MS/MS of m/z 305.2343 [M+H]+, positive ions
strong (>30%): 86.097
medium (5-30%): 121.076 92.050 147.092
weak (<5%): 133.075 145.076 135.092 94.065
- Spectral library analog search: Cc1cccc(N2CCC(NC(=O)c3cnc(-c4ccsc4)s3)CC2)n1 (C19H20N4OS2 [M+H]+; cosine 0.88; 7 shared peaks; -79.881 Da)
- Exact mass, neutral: 304.2263
- Which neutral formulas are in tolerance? C14H29FN4O2 (-1.4 ppm), C17H28N4O (+2.3 ppm), C15H33N2O2P (-3.1 ppm), C10H25FN10 (+7.4 ppm), C14H32N4OS (-8.7 ppm); 8 CHNOPSFCl formulas within 10 ppm
- Proposed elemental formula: C17H28N4O
- What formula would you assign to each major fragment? 147.092 C9H11N2+; 121.076 C7H9N2+; 92.050 C6H6N+; 86.097 C5H12N+
- Please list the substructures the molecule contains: amide, tertiary amine, pyridine, piperidine
- Inferred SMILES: CCN(CC)CC(=O)NC1CCN(c2ccc(C)cn2)CC1
- MS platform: Bruker timsTOF Pro 2
- Collision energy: 60 eV
- CCS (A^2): 177.6
